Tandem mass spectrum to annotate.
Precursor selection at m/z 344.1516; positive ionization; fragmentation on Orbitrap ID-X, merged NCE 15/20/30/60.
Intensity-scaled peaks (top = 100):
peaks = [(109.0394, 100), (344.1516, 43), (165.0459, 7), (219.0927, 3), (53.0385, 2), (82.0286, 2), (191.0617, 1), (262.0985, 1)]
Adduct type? [M+H]+
State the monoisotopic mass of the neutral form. 343.1445
Based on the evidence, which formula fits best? C17H18FN5O2
Structure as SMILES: Cn1cc(C(=O)NC2CCN(c3nc4c(F)cccc4o3)CC2)cn1
